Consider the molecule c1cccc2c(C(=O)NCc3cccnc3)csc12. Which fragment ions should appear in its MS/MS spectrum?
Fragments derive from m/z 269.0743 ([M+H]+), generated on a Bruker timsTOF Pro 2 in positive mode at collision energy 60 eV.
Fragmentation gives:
80.0496:7[C5H6N+] 89.0388:100 92.0501:6[C6H6N+] 93.0576:13[C6H7N+] 107.0609:3[C6H7N2+] 133.0111:65[C8H5S+] 161.0061:30[C9H5OS+] 223.0454:2
Ion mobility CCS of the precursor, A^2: 168.2
